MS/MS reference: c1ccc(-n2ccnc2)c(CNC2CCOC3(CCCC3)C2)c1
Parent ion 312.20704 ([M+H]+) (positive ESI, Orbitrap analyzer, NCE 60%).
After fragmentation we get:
ABUNDANT (> 30 %): m/z 157.07567 [C10H9N2+], 130.06479 [C9H8N+]
LESS ABUNDANT (5–30 %): m/z 67.05392 [C5H7+], 155.06002 [C10H7N2+], 156.06787 [C10H8N2+], 55.05400 [C4H7+], 195.09154 [C13H11N2+], 85.06443 [C5H9O+], 103.05386 [C8H7+]
LOW ABUNDANCE (≤ 5 %): m/z 183.09160 [C12H11N2+], 169.07587 [C11H9N2+], 109.10084 [C8H13+]
